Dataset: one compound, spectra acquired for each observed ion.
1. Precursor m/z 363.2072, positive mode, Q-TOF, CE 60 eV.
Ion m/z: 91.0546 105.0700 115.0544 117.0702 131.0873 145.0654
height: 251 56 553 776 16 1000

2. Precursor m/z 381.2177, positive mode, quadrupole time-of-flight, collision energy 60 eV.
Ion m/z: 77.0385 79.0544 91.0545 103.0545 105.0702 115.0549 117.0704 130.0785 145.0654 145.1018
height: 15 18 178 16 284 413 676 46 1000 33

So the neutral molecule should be 380.2105 from 363.2072 as [M+H-H2O]+; 380.2104 from 381.2177 as [M+H]+.
FORMULA: C23H28N2O3
FRAGMENTS: from the [M+H-H2O]+ precursor, 145.0654 C10H9O+, 117.0702 C9H9+, 115.0544 C9H7+, 105.0700 C8H9+, 91.0546 C7H7+
SMILES: Cc1ccc(CC(CO)CNC(=O)CNC(=O)c2ccc3c(c2)CCC3)cc1
